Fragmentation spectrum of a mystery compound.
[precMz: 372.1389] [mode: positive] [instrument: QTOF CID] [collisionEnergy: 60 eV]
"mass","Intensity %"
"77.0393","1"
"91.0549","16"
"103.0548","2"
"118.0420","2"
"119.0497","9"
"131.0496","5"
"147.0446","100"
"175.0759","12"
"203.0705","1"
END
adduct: [M+H]+
formula: C19H21N3O3S
smiles: CCOc1ccc2c(c1)C=C(C(=O)N1CCN(c3nccs3)CC1)CO2
